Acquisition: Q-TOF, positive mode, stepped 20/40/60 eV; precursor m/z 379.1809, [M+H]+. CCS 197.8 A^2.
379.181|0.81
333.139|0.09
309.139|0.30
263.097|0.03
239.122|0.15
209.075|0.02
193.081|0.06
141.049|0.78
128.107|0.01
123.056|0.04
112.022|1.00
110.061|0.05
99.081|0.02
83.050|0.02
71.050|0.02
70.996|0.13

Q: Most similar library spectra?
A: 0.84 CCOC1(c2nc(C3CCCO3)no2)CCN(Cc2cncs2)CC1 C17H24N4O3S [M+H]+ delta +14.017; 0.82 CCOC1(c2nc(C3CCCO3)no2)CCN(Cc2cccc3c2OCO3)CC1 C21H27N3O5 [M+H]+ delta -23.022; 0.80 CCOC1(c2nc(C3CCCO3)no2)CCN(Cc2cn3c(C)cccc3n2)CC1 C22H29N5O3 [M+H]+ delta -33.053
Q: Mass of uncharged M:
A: 378.1726
Q: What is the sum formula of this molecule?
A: C18H26N4O3S
Q: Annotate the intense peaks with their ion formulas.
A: 333.139 C16H21N4O2S+; 309.139 C14H21N4O2S+; 239.122 C12H19N2OS+; 141.049 C6H9N2S+; 112.022 C5H6NS+
Q: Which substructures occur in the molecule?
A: tertiary amine, piperidine, thiazole
Q: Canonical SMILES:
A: CCOC1(c2nc(C3CCCO3)no2)CCN(Cc2csc(C)n2)CC1
